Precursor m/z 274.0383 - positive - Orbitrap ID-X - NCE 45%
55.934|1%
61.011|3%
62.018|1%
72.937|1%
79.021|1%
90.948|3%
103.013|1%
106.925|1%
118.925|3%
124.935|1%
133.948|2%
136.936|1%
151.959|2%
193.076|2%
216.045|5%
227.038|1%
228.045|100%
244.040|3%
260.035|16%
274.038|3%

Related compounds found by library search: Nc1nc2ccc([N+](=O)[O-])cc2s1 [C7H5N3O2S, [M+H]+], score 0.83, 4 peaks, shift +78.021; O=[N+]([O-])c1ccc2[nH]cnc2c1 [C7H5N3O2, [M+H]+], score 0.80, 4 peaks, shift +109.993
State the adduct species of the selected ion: [M+H]+
Candidate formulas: C5H10Cl2FN7O (+0.8 ppm), C8H11ClF3N3S (-1.5 ppm), C13H8ClN3O2 (+1.9 ppm); 17 CHNOPSFCl formulas within 5 ppm
Best-fit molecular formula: C13H8ClN3O2
Deduce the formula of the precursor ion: C13H9ClN3O2+
Product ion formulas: 228.045 C13H9ClN2+
Groups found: nitro, benzene ring, imidazole, aryl chloride
Proposed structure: c1(-c2nc3ccc([N+](=O)[O-])cc3[nH]2)ccc(Cl)cc1
